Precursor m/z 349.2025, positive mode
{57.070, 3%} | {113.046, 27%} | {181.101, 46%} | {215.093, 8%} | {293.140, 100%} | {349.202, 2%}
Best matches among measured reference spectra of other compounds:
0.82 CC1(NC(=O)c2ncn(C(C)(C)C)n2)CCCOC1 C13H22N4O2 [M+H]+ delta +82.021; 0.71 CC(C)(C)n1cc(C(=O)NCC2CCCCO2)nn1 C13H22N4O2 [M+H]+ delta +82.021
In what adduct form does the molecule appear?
[M+H]+
Which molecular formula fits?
C21H24N4O
Q: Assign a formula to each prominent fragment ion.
293.140 C17H17N4O+; 181.101 C14H13+; 113.046 C3H5N4O+
What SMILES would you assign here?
CC(C)(C)n1cnc(C(=O)NCC(c2ccccc2)c2ccccc2)n1
MS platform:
Orbitrap ID-X
Which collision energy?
NCE 20
